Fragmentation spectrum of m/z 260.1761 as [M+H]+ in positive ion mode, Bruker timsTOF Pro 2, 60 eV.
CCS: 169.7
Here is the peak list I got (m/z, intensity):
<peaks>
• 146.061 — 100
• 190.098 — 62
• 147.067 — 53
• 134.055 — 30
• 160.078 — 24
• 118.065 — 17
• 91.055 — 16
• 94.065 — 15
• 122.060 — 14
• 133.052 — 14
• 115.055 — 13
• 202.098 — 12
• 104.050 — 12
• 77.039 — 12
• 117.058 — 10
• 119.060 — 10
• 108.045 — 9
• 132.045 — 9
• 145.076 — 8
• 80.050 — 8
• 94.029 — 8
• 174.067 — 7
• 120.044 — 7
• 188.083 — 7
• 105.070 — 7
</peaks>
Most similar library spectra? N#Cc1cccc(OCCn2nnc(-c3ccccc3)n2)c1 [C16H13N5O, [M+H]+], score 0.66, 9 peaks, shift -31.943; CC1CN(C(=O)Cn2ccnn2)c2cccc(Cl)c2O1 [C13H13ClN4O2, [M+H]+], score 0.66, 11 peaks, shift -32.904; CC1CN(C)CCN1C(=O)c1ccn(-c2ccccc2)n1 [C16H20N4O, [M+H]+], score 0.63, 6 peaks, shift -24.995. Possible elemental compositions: C15H21N3O (+1.4 ppm), C12H22FN3O2 (-3.0 ppm), C10H21F4N3 (+6.4 ppm), C8H18FN9 (+7.3 ppm); 6 CHNOPSFCl formulas within 10 ppm. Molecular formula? C15H21N3O. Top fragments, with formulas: 190.098 C10H12N3O+, 118.065 C8H8N+, 94.065 C6H8N+. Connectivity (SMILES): CCCOc1cncc(-c2c(C)nn(CC)c2C)c1.
